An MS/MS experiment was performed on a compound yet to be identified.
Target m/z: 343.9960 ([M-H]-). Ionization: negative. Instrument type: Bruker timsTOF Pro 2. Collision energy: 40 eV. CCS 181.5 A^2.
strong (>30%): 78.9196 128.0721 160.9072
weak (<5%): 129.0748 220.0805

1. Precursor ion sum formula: C13H15BrNO3S-
2. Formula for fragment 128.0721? C6H10NO2-
3. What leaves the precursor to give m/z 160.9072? C9H13NO3
4. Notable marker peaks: 78.9196 = bromide
5. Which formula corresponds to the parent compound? C13H16BrNO3S
6. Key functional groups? carboxylic acid; amide; piperidine; thiophene; aryl bromide
7. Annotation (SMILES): O=C(O)C1CCN(C(=O)CCc2cc(Br)cs2)CC1
